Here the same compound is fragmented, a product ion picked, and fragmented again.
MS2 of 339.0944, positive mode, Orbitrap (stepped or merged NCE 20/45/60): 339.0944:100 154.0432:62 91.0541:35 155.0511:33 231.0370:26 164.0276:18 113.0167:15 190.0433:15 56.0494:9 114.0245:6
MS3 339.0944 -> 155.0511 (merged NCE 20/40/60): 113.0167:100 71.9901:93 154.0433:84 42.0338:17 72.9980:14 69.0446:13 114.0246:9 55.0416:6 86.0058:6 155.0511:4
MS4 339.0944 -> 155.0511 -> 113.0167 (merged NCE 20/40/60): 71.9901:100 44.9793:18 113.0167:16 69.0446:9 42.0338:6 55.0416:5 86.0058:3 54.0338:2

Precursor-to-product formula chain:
C14H19N4O2S2+ -(C8H10NO2S)-> C6H9N3S+ -(C2H4N)-> C4H5N2S+
Adduct: [M+H]+
Formula: C14H18N4O2S2
Smiles: C1C(N(C)c2nc(C)ns2)CN1S(=O)(=O)Cc1ccccc1
